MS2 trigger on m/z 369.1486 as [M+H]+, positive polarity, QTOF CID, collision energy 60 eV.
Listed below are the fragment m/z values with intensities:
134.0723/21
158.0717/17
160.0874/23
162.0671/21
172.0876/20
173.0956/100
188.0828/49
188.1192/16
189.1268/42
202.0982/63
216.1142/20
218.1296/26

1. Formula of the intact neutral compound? C20H21ClN4O
2. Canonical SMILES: Cn1nc(C(C)(C)C)c2cc(C(=O)N3CCc4cc(Cl)ccc43)cnc21
